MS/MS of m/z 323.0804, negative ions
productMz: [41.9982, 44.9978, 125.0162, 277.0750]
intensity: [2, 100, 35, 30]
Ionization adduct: [M+HCOO]-. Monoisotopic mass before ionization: 278.0822. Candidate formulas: C14H15ClN2O2 (0.0 ppm), C8H16F2O8 (+3.1 ppm), C9H18ClF3N2S (-3.4 ppm), C10H16FN2O4P (-3.5 ppm), C8H10N10S (+4.1 ppm); 18 CHNOPSFCl formulas within 5 ppm. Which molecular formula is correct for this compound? C14H15ClN2O2. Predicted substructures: amide, benzene ring, aryl chloride. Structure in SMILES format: c1(Cl)cccc(CC(=O)NCc2c(C)noc2C)c1. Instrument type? Orbitrap ID-X. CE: 20% (normalized).
